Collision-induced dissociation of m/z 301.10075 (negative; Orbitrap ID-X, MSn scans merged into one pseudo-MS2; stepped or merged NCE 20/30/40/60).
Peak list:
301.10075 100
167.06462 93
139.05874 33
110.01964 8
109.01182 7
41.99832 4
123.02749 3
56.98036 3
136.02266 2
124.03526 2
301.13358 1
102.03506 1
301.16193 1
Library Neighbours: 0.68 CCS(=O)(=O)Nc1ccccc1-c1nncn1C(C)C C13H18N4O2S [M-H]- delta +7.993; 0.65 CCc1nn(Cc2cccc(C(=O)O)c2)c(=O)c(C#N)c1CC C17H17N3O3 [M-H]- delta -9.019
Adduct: [M-H]-
Candidate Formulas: C10H21Cl2FN4O (+1.3 ppm), C11H18F4N2OS (+1.4 ppm), C17H19O3P (+2.8 ppm), C16H18N2O2S (-2.9 ppm); 24 CHNOPSFCl formulas within 5 ppm
Formula: C16H18N2O2S
Diagnostic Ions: 41.99832 = cyanate
Smiles: CCc1ccc(C(C)=NNC(=O)C(O)c2ccccc2)s1
Name: N'-[1-(5-ethyl-2-thienyl)ethylidene]-2-hydroxy-2-phenylacetohydrazide
